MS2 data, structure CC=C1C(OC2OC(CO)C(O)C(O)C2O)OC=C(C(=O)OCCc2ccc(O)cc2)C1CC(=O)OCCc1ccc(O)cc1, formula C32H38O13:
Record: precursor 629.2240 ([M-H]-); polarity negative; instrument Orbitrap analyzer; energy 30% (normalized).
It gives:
87.0084, 61.1 C3H3O3-; 207.0655, 69.3 C11H11O4-; 259.0960, 34.5 C15H15O4-; 397.1274, 100.0 C22H21O7-
